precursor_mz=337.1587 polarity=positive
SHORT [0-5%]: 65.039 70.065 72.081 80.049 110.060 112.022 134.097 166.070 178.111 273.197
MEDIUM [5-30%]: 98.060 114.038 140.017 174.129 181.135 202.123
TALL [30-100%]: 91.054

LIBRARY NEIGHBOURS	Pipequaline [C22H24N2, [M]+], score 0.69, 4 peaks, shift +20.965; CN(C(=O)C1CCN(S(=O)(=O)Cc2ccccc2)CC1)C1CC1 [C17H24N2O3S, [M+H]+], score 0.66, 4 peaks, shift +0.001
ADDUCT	[M+H]+
NEUTRAL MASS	336.1508
FORMULA	C17H24N2O3S
SMILES	C1CC(C(=O)N2CCCC2)CN(S(=O)(=O)Cc2ccccc2)C1
INSTRUMENT	Bruker timsTOF Pro 2
COLLISION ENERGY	40 eV
CCS	175.8
